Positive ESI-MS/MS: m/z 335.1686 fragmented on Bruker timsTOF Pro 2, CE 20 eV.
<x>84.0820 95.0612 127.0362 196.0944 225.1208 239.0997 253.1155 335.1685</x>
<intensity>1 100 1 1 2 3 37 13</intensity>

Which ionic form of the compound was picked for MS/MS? [M+H]+
Formula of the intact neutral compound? C17H20F2N4O
Detected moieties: lactam, secondary amine, benzene ring, pyrazole, aryl fluoride
Proposed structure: Cn1nccc1CNC1CCCN(Cc2ccc(F)cc2F)C1=O
